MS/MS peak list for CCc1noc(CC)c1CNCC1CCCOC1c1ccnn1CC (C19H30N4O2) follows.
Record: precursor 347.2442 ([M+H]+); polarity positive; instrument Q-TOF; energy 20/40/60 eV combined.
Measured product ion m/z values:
82.0656/8
109.0766/2
110.0609/100
135.0924/2
138.0922/61
181.1345/66
193.1343/12
210.1608/22
234.1608/7
318.2180/66
347.2449/19
